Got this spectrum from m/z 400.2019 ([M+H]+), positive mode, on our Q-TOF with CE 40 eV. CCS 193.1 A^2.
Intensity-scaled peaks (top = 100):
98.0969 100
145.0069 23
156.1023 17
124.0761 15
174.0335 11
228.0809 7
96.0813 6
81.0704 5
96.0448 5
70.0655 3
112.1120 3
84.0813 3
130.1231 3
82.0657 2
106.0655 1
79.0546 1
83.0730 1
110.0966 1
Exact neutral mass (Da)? 399.1940
Precursor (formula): C17H30N5O4S+
For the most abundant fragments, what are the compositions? 156.1023 C8H14NO2+, 145.0069 C4H5N2O2S+, 98.0969 C6H12N+
Formula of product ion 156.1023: C8H14NO2+
What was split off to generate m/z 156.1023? C9H16N4O2S
What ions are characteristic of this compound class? 84.0813 = tetrahydropyridinium (piperidine type)
Suggest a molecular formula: C17H29N5O4S
Rings/DBs: 6
Annotated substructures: methoxy; sulfonamide; urea; piperidine; pyrazole
Please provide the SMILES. COC1(C)CCCN(C(=O)NC2CCN(S(=O)(=O)c3cnn(C)c3)CC2)C1
